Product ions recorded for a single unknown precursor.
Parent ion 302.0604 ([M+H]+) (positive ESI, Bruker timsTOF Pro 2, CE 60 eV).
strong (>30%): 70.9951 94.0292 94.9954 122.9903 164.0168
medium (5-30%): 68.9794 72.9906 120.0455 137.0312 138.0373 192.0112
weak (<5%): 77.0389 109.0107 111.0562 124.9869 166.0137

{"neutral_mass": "301.0521", "precursor_ion": "C14H12N3O3S+", "fragments": "192.0112 C9H6NO2S+, 164.0168 C8H6NOS+, 94.0292 C5H4NO+", "formula": "C14H11N3O3S", "groups": "amide, phenol, pyridine, furan, thiazole", "smiles": "Cc1sc(-c2ccco2)nc1C(=O)Nc1ncccc1O", "name": "2-(furan-2-yl)-N-(3-hydroxypyridin-2-yl)-5-methyl-1,3-thiazole-4-carboxamide"}
